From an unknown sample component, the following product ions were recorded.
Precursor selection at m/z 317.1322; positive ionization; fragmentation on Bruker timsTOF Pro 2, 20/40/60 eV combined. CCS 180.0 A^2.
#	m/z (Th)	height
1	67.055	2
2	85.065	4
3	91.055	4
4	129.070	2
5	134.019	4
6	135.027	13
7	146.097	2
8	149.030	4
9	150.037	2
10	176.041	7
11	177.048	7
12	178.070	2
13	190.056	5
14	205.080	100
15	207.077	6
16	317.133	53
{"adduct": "[M+H]+", "formula": "C17H20N2O2S", "smiles": "CCc1ccc(-c2csc(NC(=O)C3CCOCC3)n2)cc1"}
